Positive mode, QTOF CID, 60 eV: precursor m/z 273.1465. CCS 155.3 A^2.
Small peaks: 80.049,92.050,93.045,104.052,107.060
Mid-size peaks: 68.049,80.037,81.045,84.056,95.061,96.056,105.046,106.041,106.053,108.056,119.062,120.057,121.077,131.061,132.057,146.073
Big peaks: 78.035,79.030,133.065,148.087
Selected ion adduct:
[M+H]+
Molecule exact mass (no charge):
272.1386
Molecular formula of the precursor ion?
C13H17N6O+
Write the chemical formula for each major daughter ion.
148.087 C8H10N3+, 146.073 C8H8N3+, 132.057 C7H6N3+, 79.030 C4H3N2+, 78.035 C5H4N+
State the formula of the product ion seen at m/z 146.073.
C8H8N3+
What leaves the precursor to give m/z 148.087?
C5H7N3O
Neutral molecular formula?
C13H16N6O
In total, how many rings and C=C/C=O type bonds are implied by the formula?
9
Groups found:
amide; aniline nitrogen; pyrrolidine; pyrazole; pyrimidine
Putative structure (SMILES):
CC(=O)Nc1ccn(C2CCN(c3ncccn3)C2)n1
